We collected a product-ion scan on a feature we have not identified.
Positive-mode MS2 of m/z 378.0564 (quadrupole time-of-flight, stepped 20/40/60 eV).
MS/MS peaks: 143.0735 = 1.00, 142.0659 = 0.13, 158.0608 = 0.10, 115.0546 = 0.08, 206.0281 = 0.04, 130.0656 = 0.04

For [M+H]+ the neutral molecule weighs 378.0564 - 1.0073 = 377.0491.
155 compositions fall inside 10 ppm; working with C18H16ClNO4S (+0.7 ppm; RDBE 11).
The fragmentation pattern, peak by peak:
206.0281 C10H8NO2S+, loss of C8H9ClO2
143.0735 C10H9N+, loss of C8H8ClO4S
142.0659 C10H8N+, loss of C8H9ClO4S
Note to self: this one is COc1cc(S(=O)(=O)Nc2cccc3ccccc23)c(OC)cc1Cl, C18H16ClNO4S.
